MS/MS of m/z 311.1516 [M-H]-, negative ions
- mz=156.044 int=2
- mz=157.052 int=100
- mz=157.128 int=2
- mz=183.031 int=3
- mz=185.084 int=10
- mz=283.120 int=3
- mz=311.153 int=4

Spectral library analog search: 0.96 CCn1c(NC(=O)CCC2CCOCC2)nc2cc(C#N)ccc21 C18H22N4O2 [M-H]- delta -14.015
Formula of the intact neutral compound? C17H20N4O2
SMILES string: CCn1c(NC(=O)C2CCCOC2C)nc2cc(C#N)ccc21
Which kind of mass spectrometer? Bruker timsTOF Pro 2
Energy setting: 40 eV
Collision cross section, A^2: 178.5
